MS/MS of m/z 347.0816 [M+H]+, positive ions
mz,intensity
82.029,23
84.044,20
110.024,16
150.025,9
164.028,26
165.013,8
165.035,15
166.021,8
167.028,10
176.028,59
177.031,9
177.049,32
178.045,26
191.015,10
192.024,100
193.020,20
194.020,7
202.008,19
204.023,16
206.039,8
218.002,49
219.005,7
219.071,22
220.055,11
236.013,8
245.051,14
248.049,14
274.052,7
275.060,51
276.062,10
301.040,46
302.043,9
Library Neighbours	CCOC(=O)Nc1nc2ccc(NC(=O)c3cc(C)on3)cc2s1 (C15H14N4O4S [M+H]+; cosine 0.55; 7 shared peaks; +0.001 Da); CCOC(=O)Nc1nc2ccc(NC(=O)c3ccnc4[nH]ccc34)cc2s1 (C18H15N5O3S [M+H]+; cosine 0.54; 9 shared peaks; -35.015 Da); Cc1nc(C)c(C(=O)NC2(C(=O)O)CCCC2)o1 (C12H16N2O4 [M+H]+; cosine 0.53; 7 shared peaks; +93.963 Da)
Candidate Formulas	C15H14N4O4S (+2.2 ppm), C11H18F3N2O3PS (+4.4 ppm), C17H15ClN2O4 (+6.6 ppm), C18H16FO4P (-7.8 ppm); 112 CHNOPSFCl formulas within 10 ppm
Formula	C15H14N4O4S
Precursor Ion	C15H15N4O4S+
Fragments	301.040 C13H9N4O3S+; 275.060 C12H11N4O2S+; 218.002 C9H4N3O2S+; 192.024 C8H6N3OS+; 178.045 C8H8N3S+; 177.049 C9H9N2S+; 176.028 C8H6N3S+; 164.028 C7H6N3S+
Rdbe	11
Groups	amide; carbamate; benzene ring; thiazole
Smiles	CCOC(=O)Nc1nc2ccc(NC(=O)c3cc(C)no3)cc2s1
Name	ethyl N-[6-(3-methyl-1,2-oxazole-5-amido)-1,3-benzothiazol-2-yl]carbamate
Instrument	Bruker timsTOF Pro 2
Collision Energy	40 eV
Ccs	186.8
